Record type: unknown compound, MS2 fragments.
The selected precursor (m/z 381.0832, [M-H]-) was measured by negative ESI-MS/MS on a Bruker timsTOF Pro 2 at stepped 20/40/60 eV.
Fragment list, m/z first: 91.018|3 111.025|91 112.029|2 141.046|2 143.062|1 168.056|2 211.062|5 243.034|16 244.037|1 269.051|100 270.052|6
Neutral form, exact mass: 382.0900
Formula, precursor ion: C19H14FN4O2S-
Fragment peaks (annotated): 243.034 C11H7N4OS-; 211.062 C11H7N4O-; 111.025 C6H4FO-
Formula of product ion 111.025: C6H4FO-
From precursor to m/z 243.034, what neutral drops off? C8H7FO
Suggest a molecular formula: C19H15FN4O2S
Unsaturation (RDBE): 14
Substructure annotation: thioether, benzene ring, pyrazole, pyrimidine, aryl fluoride
Structural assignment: O=c1[nH]c(SCCOc2ccccc2F)nc2c1cnn2-c1ccccc1
